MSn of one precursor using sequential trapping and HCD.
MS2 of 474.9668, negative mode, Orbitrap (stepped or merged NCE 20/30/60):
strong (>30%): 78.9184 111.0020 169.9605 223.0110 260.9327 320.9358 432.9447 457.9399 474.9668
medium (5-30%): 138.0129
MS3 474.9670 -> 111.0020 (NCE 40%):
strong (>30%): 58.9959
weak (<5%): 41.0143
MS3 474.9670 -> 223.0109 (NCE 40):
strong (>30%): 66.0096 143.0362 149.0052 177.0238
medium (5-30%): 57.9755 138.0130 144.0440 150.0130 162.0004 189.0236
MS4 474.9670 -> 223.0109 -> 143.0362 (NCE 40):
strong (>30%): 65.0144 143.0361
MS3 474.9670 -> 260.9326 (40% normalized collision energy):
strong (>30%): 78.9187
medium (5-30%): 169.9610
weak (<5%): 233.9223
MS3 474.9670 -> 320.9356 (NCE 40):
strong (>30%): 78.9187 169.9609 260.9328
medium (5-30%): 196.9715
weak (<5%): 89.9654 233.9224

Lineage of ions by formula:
C14H16BrN6O2S3- -(C10H13BrN4O2S2)-> C4H3N2S-
C14H16BrN6O2S3- -(C5H6N4S)-> C9H10BrN2O2S2-
- Give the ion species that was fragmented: [M-H]-
- Give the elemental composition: C14H17BrN6O2S3
- Structural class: Benzenoids > Benzene and substituted derivatives > Benzenesulfonamides
- Resolved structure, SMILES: s1cc(CSCCN=CNS(=O)(=O)c2ccc(Br)cc2)nc1N=C(N)N
- Name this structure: Ebrotidine
